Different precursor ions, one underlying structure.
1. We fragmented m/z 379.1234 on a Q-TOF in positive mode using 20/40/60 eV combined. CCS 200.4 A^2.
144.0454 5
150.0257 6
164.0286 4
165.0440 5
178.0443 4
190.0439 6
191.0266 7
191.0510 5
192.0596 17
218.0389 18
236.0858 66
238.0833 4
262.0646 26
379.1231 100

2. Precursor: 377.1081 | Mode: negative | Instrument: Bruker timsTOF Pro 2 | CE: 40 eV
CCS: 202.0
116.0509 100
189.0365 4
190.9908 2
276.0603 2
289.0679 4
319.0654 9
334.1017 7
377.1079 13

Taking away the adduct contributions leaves 378.1161 from 379.1234 as [M+H]+, 378.1154 from 377.1081 as [M-H]-.
Formula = C20H18N4O2S
Fragments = from the [M+H]+ precursor, 262.0646 C12H12N3O2S+; 236.0858 C11H14N3OS+; 218.0389 C10H8N3OS+; 192.0596 C9H10N3S+; 191.0266 C9H7N2OS+
Smiles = c1(NC(=O)c2cc3ccccc3[nH]2)ccc2nc(N3CCOCC3)sc2c1
